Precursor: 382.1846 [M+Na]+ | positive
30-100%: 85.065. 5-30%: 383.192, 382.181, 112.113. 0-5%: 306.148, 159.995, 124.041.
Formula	C18H25N5O3
Fragments	124.041 C6H6NO2+; 112.113 C7H14N+; 85.065 C5H9O+
Smiles	COC(C(=O)N1CCCCCC1c1noc(-c2cnn(C)c2)n1)C1CC1
Instrument	Bruker timsTOF Pro 2
Collision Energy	40 eV
Ccs	196.7
